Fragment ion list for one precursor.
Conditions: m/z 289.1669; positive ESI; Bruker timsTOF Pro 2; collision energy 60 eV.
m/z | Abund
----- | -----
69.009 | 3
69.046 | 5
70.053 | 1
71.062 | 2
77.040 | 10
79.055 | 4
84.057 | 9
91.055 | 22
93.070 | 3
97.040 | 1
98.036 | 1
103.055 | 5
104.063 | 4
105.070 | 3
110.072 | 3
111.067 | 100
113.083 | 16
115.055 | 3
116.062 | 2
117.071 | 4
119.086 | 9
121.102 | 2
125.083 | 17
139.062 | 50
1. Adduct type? [M+H]+
2. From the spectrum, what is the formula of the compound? C15H20N4O2
3. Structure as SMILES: Cc1cc(C)c(OCC(=O)Nc2nc(C)nn2C)c(C)c1
